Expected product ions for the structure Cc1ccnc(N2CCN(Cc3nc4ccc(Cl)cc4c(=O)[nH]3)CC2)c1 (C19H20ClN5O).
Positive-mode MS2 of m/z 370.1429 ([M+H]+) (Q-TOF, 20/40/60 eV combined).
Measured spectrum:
82.0656:6 92.0502:15 109.0770:11 121.0764:2 133.0770:8 135.0927:100 146.0848:3 147.0919:3 159.0925:3 161.1085:43 190.1347:37 370.1438:51
